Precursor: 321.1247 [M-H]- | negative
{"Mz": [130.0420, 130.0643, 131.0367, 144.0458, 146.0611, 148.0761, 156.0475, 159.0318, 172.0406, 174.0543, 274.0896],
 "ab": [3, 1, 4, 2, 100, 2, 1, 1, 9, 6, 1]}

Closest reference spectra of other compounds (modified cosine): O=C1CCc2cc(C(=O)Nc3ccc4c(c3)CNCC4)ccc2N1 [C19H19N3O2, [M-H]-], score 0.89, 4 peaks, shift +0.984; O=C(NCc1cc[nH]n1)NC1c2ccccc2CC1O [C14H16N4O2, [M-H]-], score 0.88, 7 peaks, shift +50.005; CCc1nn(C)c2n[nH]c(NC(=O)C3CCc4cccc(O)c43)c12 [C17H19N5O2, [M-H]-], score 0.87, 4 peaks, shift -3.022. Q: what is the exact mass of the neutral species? 322.1317. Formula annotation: C19H18N2O3. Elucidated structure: c12ccccc1C(=O)NCC2C(=O)NC1c2ccccc2CC1O. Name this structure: N-[(1S,2S)-2-hydroxy-2,3-dihydro-1H-inden-1-yl]-1-oxo-1,2,3,4-tetrahydroisoquinoline-4-carboxamide. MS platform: Bruker timsTOF Pro 2. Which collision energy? 40 eV. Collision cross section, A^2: 177.7.
